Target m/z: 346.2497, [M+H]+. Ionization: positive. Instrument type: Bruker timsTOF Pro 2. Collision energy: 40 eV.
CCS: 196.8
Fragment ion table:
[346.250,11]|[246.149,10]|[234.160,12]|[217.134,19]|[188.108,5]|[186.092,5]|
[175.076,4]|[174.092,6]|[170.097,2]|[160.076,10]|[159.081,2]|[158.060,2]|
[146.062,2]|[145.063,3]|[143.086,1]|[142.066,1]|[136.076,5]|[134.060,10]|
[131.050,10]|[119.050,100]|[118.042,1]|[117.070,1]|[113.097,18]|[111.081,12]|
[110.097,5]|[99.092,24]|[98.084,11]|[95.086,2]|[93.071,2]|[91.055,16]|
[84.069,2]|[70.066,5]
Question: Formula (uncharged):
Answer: C20H31N3O2
Question: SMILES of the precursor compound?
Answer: CN1CCN(Cc2cccc(C(=O)NC3CCCOC3(C)C)c2)CC1
